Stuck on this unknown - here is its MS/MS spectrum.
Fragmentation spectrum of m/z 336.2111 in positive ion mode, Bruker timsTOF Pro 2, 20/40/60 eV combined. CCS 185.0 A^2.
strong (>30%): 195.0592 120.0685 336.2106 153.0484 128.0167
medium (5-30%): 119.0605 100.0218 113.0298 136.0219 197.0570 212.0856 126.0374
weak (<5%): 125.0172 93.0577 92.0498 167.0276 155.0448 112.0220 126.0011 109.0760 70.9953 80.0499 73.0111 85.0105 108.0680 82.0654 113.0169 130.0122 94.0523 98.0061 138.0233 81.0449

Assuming [M+H]+, subtracting the adduct gives 336.2111 - 1.0073 = 335.2038 Da for the neutral.
Accurate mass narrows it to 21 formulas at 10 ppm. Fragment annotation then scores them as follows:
C18H29N3OS +2.1 ppm, 97%
C17H31ClFNO2 +3.2 ppm, 44%
C16H31FNO3P +3.8 ppm, 46%
C11H26FN9S +6.7 ppm, 49%
Highest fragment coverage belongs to C18H29N3OS, which deviates by +2.1 ppm and has RDBE 6.
Sub-formulas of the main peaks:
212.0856 C9H14N3OS+, loss of C9H16
195.0592 C9H11N2OS+, loss of C9H19N
153.0484 C7H9N2S+, loss of C11H21NO
136.0219 C7H6NS+, loss of C11H24N2O
126.0374 C6H8NS+, loss of C12H22N2O
125.0172 C5H5N2S+, loss of C13H25NO
100.0218 C4H6NS+, loss of C14H24N2O
Cleaved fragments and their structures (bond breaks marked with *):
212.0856 *NCc1csc(N(C(C)=O)C2CC2)n1
195.0592 *Cc1csc(N(C(C)=O)C2CC2)n1
100.0218 *Cc1csc(*)n1
Output: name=N-[4-({[(2R)-1-cyclohexylpropan-2-yl]amino}methyl)-1,3-thiazol-2-yl]-N-cyclopropylacetamide; formula=C18H29N3OS; smiles=CC(=O)N(c1nc(CNC(C)CC2CCCCC2)cs1)C1CC1
Spatial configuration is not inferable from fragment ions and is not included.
